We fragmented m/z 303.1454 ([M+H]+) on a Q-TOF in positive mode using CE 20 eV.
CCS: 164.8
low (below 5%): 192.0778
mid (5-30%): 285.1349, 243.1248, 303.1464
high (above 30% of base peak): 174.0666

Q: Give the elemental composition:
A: C15H18N4O3
Q: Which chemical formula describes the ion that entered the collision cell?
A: C15H19N4O3+
Q: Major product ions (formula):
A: 285.1349 C15H17N4O2+; 243.1248 C13H15N4O+; 174.0666 C9H8N3O+
Q: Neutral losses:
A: H2O (water) to 285.1349, C2H4O2 (acetic acid) to 243.1248
Q: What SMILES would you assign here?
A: Cn1ncc(C(=O)N2CCCC2CC(=O)O)c1-n1cccc1
Q: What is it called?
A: 2-{1-[1-methyl-5-(1H-pyrrol-1-yl)-1H-pyrazole-4-carbonyl]pyrrolidin-2-yl}acetic acid
